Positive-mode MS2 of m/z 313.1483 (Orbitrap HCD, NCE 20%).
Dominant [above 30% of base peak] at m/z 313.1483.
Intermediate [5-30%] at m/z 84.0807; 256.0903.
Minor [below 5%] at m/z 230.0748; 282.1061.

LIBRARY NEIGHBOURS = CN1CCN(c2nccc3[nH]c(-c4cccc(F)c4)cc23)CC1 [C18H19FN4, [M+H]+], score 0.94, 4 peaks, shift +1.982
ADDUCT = [M+H]+
FORMULA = C17H20N4S
GROUPS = tertiary amine, aniline nitrogen, benzene ring, piperazine, thiophene
SMILES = Cc1cc2c(s1)Nc1ccccc1N=C2N1CCN(C)CC1
NAME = olanzapine
